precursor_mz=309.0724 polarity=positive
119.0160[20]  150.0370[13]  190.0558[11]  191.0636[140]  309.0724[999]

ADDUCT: [M+H]+
FORMULA: C14H16N2O2S2
FRAGMENTS: 191.0636 C10H11N2S+
RDBE: 8
CLASS: Amines
GROUPS: sulfone, benzene ring, thiazole
SMILES: CN(c1nc(-c2ccccc2)cs1)C1CCS(=O)(=O)C1
INSTRUMENT: Orbitrap ID-X
COLLISION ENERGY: NCE 20
